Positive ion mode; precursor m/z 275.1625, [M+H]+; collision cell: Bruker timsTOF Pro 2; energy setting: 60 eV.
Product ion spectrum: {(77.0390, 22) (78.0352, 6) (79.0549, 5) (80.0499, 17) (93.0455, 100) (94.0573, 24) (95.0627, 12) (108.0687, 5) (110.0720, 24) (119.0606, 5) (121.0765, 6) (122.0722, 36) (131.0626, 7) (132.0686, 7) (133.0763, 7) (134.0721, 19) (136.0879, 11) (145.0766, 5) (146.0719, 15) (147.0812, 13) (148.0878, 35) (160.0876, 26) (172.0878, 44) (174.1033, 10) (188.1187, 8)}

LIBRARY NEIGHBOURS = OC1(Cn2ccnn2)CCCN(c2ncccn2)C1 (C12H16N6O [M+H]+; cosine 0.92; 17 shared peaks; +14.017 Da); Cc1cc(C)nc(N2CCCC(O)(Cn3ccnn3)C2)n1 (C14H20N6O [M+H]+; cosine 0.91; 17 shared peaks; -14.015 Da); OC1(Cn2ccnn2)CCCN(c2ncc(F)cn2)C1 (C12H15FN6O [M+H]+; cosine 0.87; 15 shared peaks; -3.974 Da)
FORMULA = C13H18N6O
PRECURSOR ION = C13H19N6O+
SMILES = Cc1ccnc(N2CCCC(O)(Cn3ccnn3)C2)n1
